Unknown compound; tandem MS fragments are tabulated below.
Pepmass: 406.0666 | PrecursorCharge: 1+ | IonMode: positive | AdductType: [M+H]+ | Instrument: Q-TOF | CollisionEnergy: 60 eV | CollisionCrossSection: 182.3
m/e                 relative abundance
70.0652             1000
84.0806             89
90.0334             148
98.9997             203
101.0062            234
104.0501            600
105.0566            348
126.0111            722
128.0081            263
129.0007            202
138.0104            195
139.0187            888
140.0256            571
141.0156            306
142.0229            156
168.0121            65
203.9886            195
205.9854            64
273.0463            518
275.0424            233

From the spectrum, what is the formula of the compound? C15H20ClN3O4S2
Present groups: amide, sulfonamide, thioether, benzene ring, pyrrolidine, aryl chloride
Assigned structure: NC(=O)CSCCC(=O)Nc1ccc(Cl)c(S(=O)(=O)N2CCCC2)c1
